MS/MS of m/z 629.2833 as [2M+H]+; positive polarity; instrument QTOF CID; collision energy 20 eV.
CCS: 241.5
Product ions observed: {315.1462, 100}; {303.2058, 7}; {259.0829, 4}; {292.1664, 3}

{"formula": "C16H18N4O3", "smiles": "CC(C)(C)n1cnc(C(=O)N2CC(C(=O)O)c3ccccc32)n1"}
